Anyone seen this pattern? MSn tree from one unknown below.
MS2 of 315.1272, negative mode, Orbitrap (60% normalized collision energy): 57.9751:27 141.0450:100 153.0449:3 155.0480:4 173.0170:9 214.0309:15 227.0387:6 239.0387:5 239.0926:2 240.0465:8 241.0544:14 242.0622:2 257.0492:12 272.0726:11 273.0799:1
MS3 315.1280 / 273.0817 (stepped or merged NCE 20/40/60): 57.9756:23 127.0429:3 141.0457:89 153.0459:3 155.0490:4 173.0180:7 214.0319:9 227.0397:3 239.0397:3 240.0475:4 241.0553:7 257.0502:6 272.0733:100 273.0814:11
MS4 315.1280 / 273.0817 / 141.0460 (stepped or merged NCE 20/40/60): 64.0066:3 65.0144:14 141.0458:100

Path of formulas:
C16H19N4OS-, minus C3H6 gives C13H13N4OS-
{"adduct": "[M-H]-", "formula": "C16H20N4OS", "smiles": "COCCn1c(SC(C)C)nnc1-c1c[nH]c2ccccc12"}
